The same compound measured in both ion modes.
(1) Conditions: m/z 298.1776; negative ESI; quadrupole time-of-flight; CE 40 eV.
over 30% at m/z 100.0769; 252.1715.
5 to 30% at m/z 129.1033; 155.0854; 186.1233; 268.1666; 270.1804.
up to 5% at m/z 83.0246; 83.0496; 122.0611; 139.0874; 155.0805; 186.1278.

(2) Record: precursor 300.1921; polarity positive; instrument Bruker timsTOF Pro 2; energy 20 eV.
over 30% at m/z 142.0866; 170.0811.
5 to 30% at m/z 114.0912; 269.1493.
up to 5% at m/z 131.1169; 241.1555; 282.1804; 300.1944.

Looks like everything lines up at 299.1849 from 298.1776 as [M-H]-, 299.1848 from 300.1921 as [M+H]+ neutral.
{"formula": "C14H25N3O4", "fragments": "from the [M+H]+ precursor, 269.1493 C13H21N2O4+; 170.0811 C8H12NO3+; 142.0866 C7H12NO2+; 131.1169 C6H15N2O+; 114.0912 C6H12NO+", "smiles": "CNC(=O)C(C)(C)CNC(=O)CN1CCCCC(O)C1=O"}
